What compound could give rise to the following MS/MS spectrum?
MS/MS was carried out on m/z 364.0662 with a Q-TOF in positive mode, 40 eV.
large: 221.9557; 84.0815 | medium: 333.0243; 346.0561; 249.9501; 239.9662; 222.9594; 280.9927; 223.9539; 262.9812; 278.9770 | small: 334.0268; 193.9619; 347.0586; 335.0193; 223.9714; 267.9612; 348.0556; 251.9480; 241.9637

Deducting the [M+H]+ adduct from the precursor gives 364.0662 - 1.0073 = 363.0589 Da.
Allowing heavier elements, C16H18BrN3O2 fits at +1.9 ppm (RDBE 9).
Peak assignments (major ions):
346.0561 C16H17BrN3O+, loss of water (H2O)
333.0243 C15H14BrN2O2+, loss of methylamine (CH5N)
280.9927 C11H10BrN2O2+, loss of C5H9N
278.9770 C11H8BrN2O2+, loss of C5H11N
262.9812 C11H8BrN2O+, loss of C5H11NO
249.9501 C10H5BrNO2+, loss of C6H14N2
221.9557 C9H5BrNO+, loss of C7H14N2O
84.0815 C5H10N+, loss of C11H9BrN2O2; tetrahydropyridinium (piperidine type)
Structural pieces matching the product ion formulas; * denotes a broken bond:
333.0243 *C1CCCN(C(=O)c2cc(=O)c3cc(Br)ccc3[nH]2)C1
249.9501 *C(=O)c1cc(=O)c2cc(Br)ccc2[nH]1
221.9557 *c1cc(=O)c2cc(Br)ccc2[nH]1
Our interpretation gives 6-bromo-2-[3-(methylamino)piperidine-1-carbonyl]-1,4-dihydroquinolin-4-one (C16H18BrN3O2): CNC1CCCN(C(=O)c2cc(=O)c3cc(Br)ccc3[nH]2)C1
